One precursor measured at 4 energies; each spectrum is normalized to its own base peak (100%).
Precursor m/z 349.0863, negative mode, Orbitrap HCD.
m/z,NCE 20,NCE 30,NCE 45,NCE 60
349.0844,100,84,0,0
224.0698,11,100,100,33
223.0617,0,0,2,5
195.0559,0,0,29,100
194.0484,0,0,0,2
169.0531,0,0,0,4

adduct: [M-H]-
fragments: 224.0698 C12H8N4O-, 195.0559 C12H7N2O-
formula: C19H15ClN4O
smiles: Nc1n[nH]c2cc(-c3ccc(=O)n(Cc4cccc(Cl)c4)c3)ccc12
